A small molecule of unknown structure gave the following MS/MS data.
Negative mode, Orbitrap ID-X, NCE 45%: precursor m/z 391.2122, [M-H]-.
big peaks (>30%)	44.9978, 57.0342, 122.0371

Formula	C22H32O6
Name	Epoxyphomalin C
Smiles	C=C1C(O)C(O)C2(CC3C(C)=CCC4C(C)(C(=O)O)CCCC34C)OC2C1O
